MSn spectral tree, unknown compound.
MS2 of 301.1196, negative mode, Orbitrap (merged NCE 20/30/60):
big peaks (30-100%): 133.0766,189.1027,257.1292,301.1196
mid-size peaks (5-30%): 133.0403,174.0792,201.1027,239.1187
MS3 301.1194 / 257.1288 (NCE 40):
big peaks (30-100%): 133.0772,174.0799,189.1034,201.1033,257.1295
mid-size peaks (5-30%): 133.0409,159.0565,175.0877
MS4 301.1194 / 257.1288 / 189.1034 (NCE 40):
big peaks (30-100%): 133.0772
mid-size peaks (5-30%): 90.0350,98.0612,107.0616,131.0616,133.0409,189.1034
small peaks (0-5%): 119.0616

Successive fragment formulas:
C16H17N2O4-, minus CO2 gives C15H17N2O2-, minus C4H4O gives C11H13N2O-
adduct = [M-H]-
formula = C16H18N2O4
smiles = O=C1CCCCN1c1cccc(NC(=O)C2(C(=O)O)CC2)c1
